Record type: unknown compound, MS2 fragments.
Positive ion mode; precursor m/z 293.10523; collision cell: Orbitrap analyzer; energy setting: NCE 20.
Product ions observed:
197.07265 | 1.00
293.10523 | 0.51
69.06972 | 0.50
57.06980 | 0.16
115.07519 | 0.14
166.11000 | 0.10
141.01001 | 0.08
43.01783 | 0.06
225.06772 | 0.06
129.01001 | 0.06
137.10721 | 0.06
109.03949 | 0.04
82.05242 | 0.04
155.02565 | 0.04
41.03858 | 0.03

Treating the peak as [M+H]+ leaves a neutral of 293.10523 - 1.0073 = 292.0980 Da.
Taking C15H17ClN2O2 from the 20 candidates at 5 ppm (+0.3 ppm error, RDBE 8).
Going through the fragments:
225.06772 C12H14ClO2+, loss of C3H4N2
197.07265 C11H14ClO+, loss of C4H4N2O
166.11000 C9H14N2O+, loss of C6H4ClO
141.01001 C7H6ClO+, loss of C8H12N2O
137.10721 C8H13N2+, loss of C7H5ClO2
129.01001 C6H6ClO+, loss of C9H12N2O
115.07519 C6H11O2+, loss of C9H7ClN2
69.06972 C5H9+, loss of C10H9ClN2O2
57.06980 C4H9+, loss of C11H9ClN2O2; butyl cation
Possible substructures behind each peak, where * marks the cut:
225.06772 *C(Oc1ccc(Cl)cc1)C(=O)C(C)(C)C
166.11000 *C(C(=O)C(C)(C)C)n1ccnc1
141.01001 *C(*)Oc1ccc(Cl)cc1
129.01001 *Oc1ccc(Cl)cc1
Taken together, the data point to Climbazole (C15H17ClN2O2; CC(C)(C)C(=O)C(Oc1ccc(Cl)cc1)n1ccnc1).
